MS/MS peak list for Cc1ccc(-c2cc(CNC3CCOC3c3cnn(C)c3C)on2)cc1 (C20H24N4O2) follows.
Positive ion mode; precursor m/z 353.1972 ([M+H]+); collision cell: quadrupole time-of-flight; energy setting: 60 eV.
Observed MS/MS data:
91.0548	22 = C7H7+
94.0654	7 = C6H8N+
97.0772	13 = C5H9N2+
109.0765	100 = C6H9N2+
115.0547	4
118.0661	33 = C8H8N+
121.0768	5 = C7H9N2+
123.0925	10 = C7H11N2+
132.0683	5 = C8H8N2+
132.0810	4 = C9H10N+
133.0769	5 = C8H9N2+
137.1077	4 = C8H13N2+
144.0812	14 = C10H10N+
147.0925	7 = C9H11N2+
148.0876	13 = C8H10N3+
150.1024	4 = C8H12N3+
CCS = 180.2
